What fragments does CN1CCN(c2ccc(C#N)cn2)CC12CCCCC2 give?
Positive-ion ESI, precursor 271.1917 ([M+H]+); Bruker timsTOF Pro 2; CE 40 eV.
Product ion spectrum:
mz=77.0395 int=0.02 C6H5+
mz=91.0548 int=0.02 C7H7+
mz=93.0705 int=0.04 C7H9+
mz=95.0862 int=0.14 C7H11+
mz=103.0296 int=0.05 C6H3N2+
mz=119.0606 int=0.04 C7H7N2+
mz=120.0564 int=0.07 C6H6N3+
mz=132.0561 int=0.04 C7H6N3+
mz=144.0561 int=0.03 C8H6N3+
mz=146.0721 int=0.60 C8H8N3+
mz=158.0720 int=0.03 C9H8N3+
mz=184.0876 int=0.02 C11H10N3+
mz=240.1502 int=1.00 C15H18N3+
CCS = 168.9
